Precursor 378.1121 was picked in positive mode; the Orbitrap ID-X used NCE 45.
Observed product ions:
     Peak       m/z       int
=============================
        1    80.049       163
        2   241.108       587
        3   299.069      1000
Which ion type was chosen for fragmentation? [M+H]+
Uncharged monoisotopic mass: 377.1043
Formula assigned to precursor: C20H17ClN5O+
What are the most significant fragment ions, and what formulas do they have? 299.069 C15H12ClN4O+; 241.108 C13H13N4O+; 80.049 C5H6N+
Which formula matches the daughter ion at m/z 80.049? C5H6N+
Assign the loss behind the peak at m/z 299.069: C5H5N
Formula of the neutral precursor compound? C20H16ClN5O
Calc. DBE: 15
Key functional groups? ketone, guanidine, benzene ring, pyridine, aryl chloride
Structural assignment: O=C1CCCC2=C1C(c1ccccc1Cl)N1NC(c3ccncc3)=NC1=N2
